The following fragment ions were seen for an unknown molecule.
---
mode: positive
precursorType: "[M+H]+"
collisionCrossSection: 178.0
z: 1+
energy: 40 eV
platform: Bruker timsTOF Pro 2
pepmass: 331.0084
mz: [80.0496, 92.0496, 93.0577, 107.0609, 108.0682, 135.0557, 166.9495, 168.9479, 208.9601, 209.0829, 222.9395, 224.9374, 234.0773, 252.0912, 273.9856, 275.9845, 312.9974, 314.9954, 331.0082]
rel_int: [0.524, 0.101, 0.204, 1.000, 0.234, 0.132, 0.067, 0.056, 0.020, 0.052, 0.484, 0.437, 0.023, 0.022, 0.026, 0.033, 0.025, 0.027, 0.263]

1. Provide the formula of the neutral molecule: C15H11BrN2O2
2. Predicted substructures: amide, benzene ring, pyridine, furan, aryl bromide
3. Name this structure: 5-bromo-N-[(pyridin-4-yl)methyl]-1-benzofuran-2-carboxamide
4. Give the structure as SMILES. O=C(NCc1ccncc1)c1cc2cc(Br)ccc2o1
